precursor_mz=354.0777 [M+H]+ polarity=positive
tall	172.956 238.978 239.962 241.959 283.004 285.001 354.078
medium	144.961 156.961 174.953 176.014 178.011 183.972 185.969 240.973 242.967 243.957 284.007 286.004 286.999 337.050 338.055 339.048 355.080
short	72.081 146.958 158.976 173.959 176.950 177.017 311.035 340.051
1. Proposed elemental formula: C16H17Cl2N3O2
2. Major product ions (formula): 337.050 C16H15Cl2N2O2+; 311.035 C14H13Cl2N2O2+; 283.004 C12H9Cl2N2O2+; 239.962 C10H4Cl2NO2+; 238.978 C10H5Cl2N2O+; 183.972 C8H4Cl2N+; 144.961 C6H3Cl2+; 72.081 C4H10N+
3. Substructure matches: amide, secondary amine, benzene ring, piperazine, aryl chloride
4. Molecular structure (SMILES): O=C(c1cc(-c2ccc(Cl)cc2Cl)on1)N1CCNC(C)(C)C1
5. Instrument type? Bruker timsTOF Pro 2
6. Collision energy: stepped 20/40/60 eV
7. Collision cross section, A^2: 190.9
